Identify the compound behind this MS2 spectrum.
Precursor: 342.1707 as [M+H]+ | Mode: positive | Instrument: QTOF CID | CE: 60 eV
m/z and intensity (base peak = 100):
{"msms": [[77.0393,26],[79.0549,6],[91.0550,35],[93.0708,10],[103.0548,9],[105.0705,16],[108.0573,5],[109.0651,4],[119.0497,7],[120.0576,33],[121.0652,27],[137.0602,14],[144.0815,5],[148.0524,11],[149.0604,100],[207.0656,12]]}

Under [M+H]+, neutral M equals 342.1707 - 1.0073 = 341.1634 Da.
40 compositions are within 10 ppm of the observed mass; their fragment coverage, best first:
C17H24FNO5 -1.3 ppm, 100%
C20H23NO4 +2.1 ppm, 100%
C15H24ClN5O2 +4.6 ppm, 100%
C14H24N5O3P +5.1 ppm, 100%
C13H20FN7O3 +6.6 ppm, 100%
Candidate C20H23NO4 preferred (+2.1 ppm, RDBE 10); candidates such as C17H24FNO5 achieve the same coverage only with more heteroatom kinds.
Observed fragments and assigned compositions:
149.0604 C9H9O2+, loss of C11H15NO2
121.0652 C8H9O+, loss of C12H15NO3
120.0576 C8H8O+, loss of C12H16NO3
91.0550 C7H7+, loss of C13H17NO4; benzyl/tropylium
77.0393 C6H5+, loss of C14H19NO4; phenyl
Cleavage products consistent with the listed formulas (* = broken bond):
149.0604 *Oc1c(C)cc(C(*)=O)cc1C
121.0652 *Oc1c(C)cc(*)cc1C
120.0576 *Oc1c(C)cc(*)cc1C
77.0393 *c1ccccc1*
Structure: Cc1cc(C(=O)Nc2ccccc2C(C)C)cc(C)c1OCC(=O)O (C20H23NO4).
